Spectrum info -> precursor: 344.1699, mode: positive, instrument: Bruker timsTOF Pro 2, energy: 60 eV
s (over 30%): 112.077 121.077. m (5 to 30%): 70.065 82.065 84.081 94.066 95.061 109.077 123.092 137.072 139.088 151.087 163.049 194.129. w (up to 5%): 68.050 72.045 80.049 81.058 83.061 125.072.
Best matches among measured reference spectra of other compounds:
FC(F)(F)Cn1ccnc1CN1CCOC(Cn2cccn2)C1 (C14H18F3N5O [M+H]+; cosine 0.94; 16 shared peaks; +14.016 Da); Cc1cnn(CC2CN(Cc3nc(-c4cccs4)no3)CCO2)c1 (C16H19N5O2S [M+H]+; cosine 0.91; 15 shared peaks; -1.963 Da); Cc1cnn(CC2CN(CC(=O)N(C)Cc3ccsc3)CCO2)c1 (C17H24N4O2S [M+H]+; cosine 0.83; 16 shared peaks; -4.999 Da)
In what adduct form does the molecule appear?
[M+H]+
Formulas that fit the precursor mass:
C15H20F3N5O (+1.8 ppm), C11H22N9O2P (-2.3 ppm), C13H25F3N3O2P (-3.0 ppm), C16H29Cl2F2N (-5.5 ppm), C20H25NO2S (+5.9 ppm); 41 CHNOPSFCl formulas within 10 ppm
Which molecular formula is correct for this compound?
C15H20F3N5O
Substructures:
tertiary amine, morpholine, imidazole, pyrazole, trifluoromethyl
Predicted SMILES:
Cc1cnn(CC2CN(Cc3nccn3CC(F)(F)F)CCO2)c1
